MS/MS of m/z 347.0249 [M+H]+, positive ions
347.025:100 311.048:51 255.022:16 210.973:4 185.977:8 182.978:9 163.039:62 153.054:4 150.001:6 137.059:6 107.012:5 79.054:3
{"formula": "C16H11ClN2O3S", "fragments": "311.048 C16H11N2O3S+; 255.022 C13H7N2O2S+; 182.978 C7H4ClN2S+; 163.039 C9H7O3+; 137.059 C8H9O2+", "neutral_losses": "ClH (hydrogen chloride) to 311.048", "smiles": "O=C(Nc1ccc(Cl)c2ncsc12)c1ccc2c(c1)OCCO2", "instrument": "Orbitrap ID-X", "collision_energy": "NCE 20/45/60 merged"}
